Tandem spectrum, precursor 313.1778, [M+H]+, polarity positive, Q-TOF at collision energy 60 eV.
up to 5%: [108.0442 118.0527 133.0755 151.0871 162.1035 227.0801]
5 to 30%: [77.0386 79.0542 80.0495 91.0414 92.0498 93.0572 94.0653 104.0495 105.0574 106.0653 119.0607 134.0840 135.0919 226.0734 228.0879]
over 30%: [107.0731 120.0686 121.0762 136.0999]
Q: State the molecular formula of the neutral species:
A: C16H20N6O
Q: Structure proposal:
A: CC(C)n1ncc2c(=O)n(Cc3ccnc(N(C)C)c3)cnc21
